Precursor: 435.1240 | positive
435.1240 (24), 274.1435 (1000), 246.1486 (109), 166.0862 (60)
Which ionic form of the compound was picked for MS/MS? [M+H]+
Candidate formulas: C15H23ClF4N4O2S (+0.2 ppm), C19H27ClO7S (+0.3 ppm), C22H24Cl2N2O3 (+0.7 ppm), C16H27ClF3N2O2PS (-1.0 ppm), C15H17F3N6O6 (+1.3 ppm); 138 CHNOPSFCl formulas within 5 ppm
Which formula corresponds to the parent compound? C22H24Cl2N2O3
SMILES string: C1CC2CC1C1C(=O)N(C3CCC(C(=O)Nc4ccc(Cl)c(Cl)c4)CC3)C(=O)C21
Which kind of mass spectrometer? Orbitrap ID-X
Which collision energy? 20% (normalized)
